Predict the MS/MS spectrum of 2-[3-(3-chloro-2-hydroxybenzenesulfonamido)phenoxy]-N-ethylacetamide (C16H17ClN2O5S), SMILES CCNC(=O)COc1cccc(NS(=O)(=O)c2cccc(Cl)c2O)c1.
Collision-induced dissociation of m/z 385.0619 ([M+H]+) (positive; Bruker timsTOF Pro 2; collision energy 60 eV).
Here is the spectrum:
strong (>30%): 109.0527 122.0604 [C7H8NO+] 110.0598 [C6H8NO+] 92.0498 [C6H6N+] 94.0647 [C6H8N+]
medium (5-30%): 99.0004 [C5H4Cl+] 104.0505 [C7H6N+] 80.0500 [C5H6N+] 212.0705 77.0395 [C6H5+] 86.0603 [C4H8NO+] 93.0336 [C6H5O+] 120.0439 [C7H6NO+] 142.9887 72.9841
weak (<5%): 78.0341 [C5H4N+] 174.9578 65.0385 [C5H5+] 108.0437 [C6H6NO+] 121.0531
Collision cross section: 177.4
